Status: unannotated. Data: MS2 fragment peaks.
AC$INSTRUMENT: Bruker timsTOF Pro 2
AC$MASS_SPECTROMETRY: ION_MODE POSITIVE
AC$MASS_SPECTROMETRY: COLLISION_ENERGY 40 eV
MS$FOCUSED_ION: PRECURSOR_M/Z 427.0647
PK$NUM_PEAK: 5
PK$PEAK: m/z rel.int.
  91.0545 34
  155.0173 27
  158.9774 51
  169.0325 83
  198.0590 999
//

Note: [M+H]+ assumed; M = 427.0647 - 1.0073 = 426.0574 Da.
321 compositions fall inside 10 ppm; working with C19H20Cl2N2O3S (+0.6 ppm; RDBE 10).
Sub-formulas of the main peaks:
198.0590 C9H12NO2S+, loss of C10H9Cl2NO
169.0325 C8H9O2S+, loss of C11H12Cl2N2O
91.0545 C7H7+, loss of C12H14Cl2N2O3S; benzyl/tropylium
Which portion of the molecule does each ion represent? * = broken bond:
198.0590 *N1CCS(=O)(=O)c2ccccc2C1
91.0545 *Cc1ccccc1*
Taken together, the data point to c1(Cl)cccc(Cl)c1CC(C)NC(=O)N1CCS(=O)(=O)c2ccccc2C1 (C19H20Cl2N2O3S).
